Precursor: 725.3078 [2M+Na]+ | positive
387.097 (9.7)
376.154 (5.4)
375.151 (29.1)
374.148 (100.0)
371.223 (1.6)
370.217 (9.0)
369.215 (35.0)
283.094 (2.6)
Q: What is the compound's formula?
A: C20H21N3O3
Q: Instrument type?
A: Bruker timsTOF Pro 2
Q: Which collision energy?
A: 60 eV
Q: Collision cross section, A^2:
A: 263.4
